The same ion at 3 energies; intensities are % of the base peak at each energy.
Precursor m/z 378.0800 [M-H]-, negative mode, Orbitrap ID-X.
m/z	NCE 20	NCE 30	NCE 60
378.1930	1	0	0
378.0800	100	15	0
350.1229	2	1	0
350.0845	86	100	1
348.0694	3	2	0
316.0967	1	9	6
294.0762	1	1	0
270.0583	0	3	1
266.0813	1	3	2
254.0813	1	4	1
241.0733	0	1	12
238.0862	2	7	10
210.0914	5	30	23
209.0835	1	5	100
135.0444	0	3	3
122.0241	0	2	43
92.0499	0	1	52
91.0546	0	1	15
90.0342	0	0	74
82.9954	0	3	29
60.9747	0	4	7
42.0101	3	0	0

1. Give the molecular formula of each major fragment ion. 350.0845 C20H16NO3S-; 241.0733 C14H11NO3-; 238.0862 C15H12NO2-; 210.0914 C14H12NO-; 92.0499 C6H6N-; 91.0546 C7H7-; 90.0342 C6H4N-; 82.9954 C4H3S-
2. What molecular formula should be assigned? C21H17NO4S
3. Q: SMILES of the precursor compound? Cc1ccc(C(=O)Nc2cccc(C(=O)OCC(=O)c3cccs3)c2)cc1
